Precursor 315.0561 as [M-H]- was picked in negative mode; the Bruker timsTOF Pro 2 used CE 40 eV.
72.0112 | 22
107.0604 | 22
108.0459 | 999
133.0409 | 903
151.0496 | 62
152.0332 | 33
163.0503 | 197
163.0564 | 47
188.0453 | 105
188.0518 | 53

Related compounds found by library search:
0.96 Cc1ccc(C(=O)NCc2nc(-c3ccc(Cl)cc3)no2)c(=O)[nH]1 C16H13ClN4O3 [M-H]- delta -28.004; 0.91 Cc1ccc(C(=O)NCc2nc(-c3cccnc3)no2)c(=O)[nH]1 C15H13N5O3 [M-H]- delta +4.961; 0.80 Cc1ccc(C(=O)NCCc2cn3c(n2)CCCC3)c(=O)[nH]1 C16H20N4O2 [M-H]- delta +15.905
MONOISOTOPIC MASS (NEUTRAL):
316.0630
Assigned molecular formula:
C14H12N4O3S
MS2 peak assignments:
163.0503 C8H7N2O2-, 151.0496 C7H7N2O2-, 133.0409 C7H5N2O-, 108.0459 C6H6NO-
Loss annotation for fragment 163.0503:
C6H4N2OS
Inferred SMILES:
Cc1ccc(C(=O)NCc2nc(-c3ccsc3)no2)c(=O)[nH]1
